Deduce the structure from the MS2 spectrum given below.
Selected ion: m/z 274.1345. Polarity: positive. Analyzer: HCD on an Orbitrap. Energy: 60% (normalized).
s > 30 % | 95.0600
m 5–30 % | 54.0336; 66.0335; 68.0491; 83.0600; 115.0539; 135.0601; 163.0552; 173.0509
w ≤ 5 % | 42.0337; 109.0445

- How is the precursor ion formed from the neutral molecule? [M+H]+
- Elemental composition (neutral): C15H16FN3O
- Proposed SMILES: Cc1[nH]ncc1CNC(=O)C1CC1c1ccc(F)cc1
